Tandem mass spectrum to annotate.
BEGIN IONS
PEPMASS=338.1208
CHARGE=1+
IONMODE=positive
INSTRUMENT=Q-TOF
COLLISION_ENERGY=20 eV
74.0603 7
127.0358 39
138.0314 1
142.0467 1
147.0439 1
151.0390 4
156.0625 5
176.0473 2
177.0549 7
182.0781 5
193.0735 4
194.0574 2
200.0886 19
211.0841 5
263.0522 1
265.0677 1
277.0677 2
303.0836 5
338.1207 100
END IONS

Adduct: [M+H]+
Formula: C17H17F2NO4
Smiles: OC(CNCc1ccc(F)c(F)c1)COc1ccc2c(c1)OCO2
